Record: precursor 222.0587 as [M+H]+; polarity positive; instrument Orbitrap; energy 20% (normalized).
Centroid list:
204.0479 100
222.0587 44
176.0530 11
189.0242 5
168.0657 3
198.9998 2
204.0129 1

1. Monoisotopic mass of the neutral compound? 221.0510
2. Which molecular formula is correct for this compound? C11H11NO2S
3. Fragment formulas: 204.0479 C11H10NOS+; 189.0242 C10H7NOS+; 176.0530 C10H10NS+
4. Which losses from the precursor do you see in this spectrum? H2O (water) to 204.0479, CH2O2 (formic acid (or H2O + CO)) to 176.0530
5. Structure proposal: Cc1ccc(C)n1-c1ccsc1C(=O)O
